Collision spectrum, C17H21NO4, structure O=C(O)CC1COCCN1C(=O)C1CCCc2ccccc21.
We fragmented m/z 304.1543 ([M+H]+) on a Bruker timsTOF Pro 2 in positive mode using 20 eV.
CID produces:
dominant (above 30% of base peak)	131.0863 [C10H11+] / 146.0819 [C6H12NO3+]
intermediate (5-30%)	86.0608 [C4H8NO+] / 286.1446 [C17H20NO3+] / 304.1552 [C17H22NO4+]
minor (below 5%)	128.0714 [C6H10NO2+]
Collision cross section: 167.1
